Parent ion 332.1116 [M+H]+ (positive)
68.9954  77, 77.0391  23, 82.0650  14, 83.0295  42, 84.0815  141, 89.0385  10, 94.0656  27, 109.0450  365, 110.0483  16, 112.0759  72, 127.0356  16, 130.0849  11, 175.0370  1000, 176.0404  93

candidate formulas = C15H16F3NO4 (+3.6 ppm), C10H17ClF3N5O2 (+6.2 ppm), C18H13N5O2 (-7.9 ppm); 62 CHNOPSFCl formulas within 10 ppm
formula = C15H16F3NO4
groups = carboxylic acid, amide, benzene ring, piperidine, trifluoromethyl
smiles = O=C(O)C1CCN(C(=O)Cc2ccc(OC(F)(F)F)cc2)CC1
instrument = Bruker timsTOF Pro 2
collision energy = 60 eV
ccs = 173.3
